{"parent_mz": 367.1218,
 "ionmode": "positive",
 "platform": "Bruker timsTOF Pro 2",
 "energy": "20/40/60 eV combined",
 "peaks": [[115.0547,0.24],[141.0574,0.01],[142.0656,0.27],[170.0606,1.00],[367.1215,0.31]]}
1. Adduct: [M+H]+
2. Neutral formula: C21H19ClN2O2
3. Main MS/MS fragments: 170.0606 C11H8NO+, 142.0656 C10H8N+, 115.0547 C9H7+
4. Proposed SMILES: Cc1ccc2cccc(C(=O)N3CCOC(c4cccc(Cl)c4)C3)c2n1
